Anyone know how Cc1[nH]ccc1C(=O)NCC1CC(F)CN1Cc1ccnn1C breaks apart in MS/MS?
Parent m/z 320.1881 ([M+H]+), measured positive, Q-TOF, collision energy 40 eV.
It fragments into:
80.050:28 94.066:30 95.061:665 102.072:42 108.045:999 120.045:95 176.119:55 196.125:62 202.099:109
CCS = 173.1
